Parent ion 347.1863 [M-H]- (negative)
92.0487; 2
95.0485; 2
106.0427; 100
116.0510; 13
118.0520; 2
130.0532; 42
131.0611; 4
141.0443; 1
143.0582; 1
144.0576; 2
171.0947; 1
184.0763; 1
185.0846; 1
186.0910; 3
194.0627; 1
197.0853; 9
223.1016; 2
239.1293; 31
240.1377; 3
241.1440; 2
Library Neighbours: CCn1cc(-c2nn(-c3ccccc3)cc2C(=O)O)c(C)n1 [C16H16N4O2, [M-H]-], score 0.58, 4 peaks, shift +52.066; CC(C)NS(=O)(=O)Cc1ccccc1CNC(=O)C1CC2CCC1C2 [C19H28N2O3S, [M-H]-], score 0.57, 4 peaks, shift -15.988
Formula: C21H24N4O
Fragments: 239.1293 C14H15N4-, 131.0611 C8H7N2-, 116.0510 C8H6N-, 106.0427 C5H4N3-
Rdbe: 12
Smiles: Oc1cccc(CNc2ccc(Cc3nnc4n3CCCCC4)cc2)c1
Instrument: Bruker timsTOF Pro 2
Collision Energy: 60 eV
Ccs: 182.6
